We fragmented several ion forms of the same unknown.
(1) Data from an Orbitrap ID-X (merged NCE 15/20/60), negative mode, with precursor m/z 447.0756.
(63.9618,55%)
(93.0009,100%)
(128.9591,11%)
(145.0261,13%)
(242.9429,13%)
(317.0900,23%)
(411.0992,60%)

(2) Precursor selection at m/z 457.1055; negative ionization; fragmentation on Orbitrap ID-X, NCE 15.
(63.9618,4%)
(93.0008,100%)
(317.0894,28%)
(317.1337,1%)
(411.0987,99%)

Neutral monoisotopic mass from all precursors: 412.1062 from 447.0756 as [M+Cl]-, 412.1073 from 457.1055 as [M+HCOO]-.
Formula	C19H19F3N2O3S
Fragments	from the [M+HCOO]- precursor, 411.0987 C19H18F3N2O3S-; 63.9618 O2S-
Smiles	CCS(=O)(=O)N1CCCc2cc(NC(=O)c3ccccc3C(F)(F)F)ccc21
